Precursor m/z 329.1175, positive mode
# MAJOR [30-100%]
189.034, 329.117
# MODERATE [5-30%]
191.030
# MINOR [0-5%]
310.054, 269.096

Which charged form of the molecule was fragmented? [M+H]+
Identify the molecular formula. C14H20N2O5S
Write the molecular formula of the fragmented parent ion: C14H21N2O5S+
Substructures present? carboxylic acid; methoxy; sulfonamide; pyridine
Putative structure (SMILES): COc1cncc(S(=O)(=O)NC2(CC(=O)O)CCCCC2)c1
Which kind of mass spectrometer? Bruker timsTOF Pro 2
CE: 20 eV
CCS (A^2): 174.0
